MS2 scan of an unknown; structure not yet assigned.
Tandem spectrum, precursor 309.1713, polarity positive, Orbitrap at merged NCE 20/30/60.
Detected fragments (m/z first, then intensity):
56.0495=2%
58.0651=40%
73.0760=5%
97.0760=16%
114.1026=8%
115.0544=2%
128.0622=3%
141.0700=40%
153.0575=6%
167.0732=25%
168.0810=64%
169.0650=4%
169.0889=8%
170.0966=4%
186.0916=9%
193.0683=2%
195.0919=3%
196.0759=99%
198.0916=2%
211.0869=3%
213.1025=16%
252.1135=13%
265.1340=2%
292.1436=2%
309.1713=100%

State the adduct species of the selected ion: [M+H]+
Which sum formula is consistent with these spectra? C18H20N4O
Exam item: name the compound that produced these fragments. methyl({1-[5-(2-methyl-6-phenylpyridin-3-yl)-1,2,4-oxadiazol-3-yl]propan-2-yl})amine
Translate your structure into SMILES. CNC(C)Cc1noc(-c2ccc(-c3ccccc3)nc2C)n1
